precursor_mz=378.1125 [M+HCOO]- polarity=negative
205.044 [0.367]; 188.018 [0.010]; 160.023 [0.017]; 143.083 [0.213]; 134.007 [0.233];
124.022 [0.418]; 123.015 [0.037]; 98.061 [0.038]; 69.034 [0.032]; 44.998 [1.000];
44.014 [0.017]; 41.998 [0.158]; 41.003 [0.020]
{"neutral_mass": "333.1147", "formula": "C16H19N3O3S", "precursor_ion": "C17H20N3O5S-", "fragments": "205.044 C10H9N2OS-, 143.083 C6H11N2O2-, 134.007 C7H4NS-, 98.061 C5H8NO-, 41.998 CNO-", "smiles": "c1cccc2nc(CCC(=O)N3CCC(O)(C(N)=O)CC3)sc12", "instrument": "Orbitrap ID-X", "collision_energy": "60% (normalized)"}
